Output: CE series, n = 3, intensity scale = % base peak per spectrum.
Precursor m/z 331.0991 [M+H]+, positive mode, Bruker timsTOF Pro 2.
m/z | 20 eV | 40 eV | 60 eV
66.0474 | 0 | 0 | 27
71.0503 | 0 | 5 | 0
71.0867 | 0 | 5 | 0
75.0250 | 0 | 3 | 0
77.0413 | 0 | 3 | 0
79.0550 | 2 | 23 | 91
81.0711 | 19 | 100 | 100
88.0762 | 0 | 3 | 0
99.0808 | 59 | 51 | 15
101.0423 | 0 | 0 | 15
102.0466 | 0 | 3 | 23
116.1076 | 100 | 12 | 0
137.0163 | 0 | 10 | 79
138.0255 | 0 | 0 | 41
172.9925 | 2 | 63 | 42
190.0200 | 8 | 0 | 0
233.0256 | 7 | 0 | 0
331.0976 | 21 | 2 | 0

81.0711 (C6H9+) becomes the base peak at high energy, while 116.1076 (C6H14NO+) holds that role at low energy.
Which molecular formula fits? C15H20Cl2N2O2. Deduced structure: C1COCCCC1NC(=O)NCCc1cc(Cl)cc(Cl)c1.
